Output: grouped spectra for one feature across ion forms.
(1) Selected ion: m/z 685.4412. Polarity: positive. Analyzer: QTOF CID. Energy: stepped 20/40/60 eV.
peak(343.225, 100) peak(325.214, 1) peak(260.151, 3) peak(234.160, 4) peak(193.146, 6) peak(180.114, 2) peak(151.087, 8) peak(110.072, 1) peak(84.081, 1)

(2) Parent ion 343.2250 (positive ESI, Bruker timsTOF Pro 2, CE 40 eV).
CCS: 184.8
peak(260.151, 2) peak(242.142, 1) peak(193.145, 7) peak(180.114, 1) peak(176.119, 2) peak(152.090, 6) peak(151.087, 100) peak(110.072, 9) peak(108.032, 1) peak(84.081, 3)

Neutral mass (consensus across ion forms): 342.2170 from 685.4412 as [2M+H]+; 342.2177 from 343.2250 as [M+H]+
Which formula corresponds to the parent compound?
C18H26N6O
Which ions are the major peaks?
from the [M+H]+ precursor, 193.145 C10H17N4+; 151.087 C8H11N2O+; 110.072 C5H8N3+
Which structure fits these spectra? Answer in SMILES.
Cc1ccc(NC2CCN(C(=O)c3cc(CC(C)C)n[nH]3)CC2)nn1
Which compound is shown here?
6-methyl-N-{1-[3-(2-methylpropyl)-1H-pyrazole-5-carbonyl]piperidin-4-yl}pyridazin-3-amine
